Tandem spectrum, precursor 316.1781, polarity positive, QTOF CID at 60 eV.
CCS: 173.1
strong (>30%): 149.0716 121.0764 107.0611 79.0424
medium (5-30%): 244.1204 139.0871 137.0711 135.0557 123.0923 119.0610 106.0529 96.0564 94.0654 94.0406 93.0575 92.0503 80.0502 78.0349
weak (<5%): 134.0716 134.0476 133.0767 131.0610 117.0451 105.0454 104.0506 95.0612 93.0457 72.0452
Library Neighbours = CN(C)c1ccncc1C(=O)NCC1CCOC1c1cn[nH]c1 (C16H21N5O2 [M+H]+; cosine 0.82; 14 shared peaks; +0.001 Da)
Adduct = [M+H]+
Neutral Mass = 315.1695
Candidate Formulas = C10H27Cl2N7 (+1.0 ppm), C16H21N5O2 (+4.1 ppm), C11H27FN3O4P (-4.8 ppm), C16H29NOS2 (+5.6 ppm), C13H25N5O2S (-6.6 ppm); 22 CHNOPSFCl formulas within 10 ppm
Formula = C16H21N5O2
Fragments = 149.0716 C8H9N2O+; 121.0764 C7H9N2+; 107.0611 C6H7N2+
Smiles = CN(C)c1ccncc1C(=O)Nc1cnn(CC2CCCO2)c1
Name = 4-(dimethylamino)-N-{1-[(oxolan-2-yl)methyl]-1H-pyrazol-4-yl}pyridine-3-carboxamide
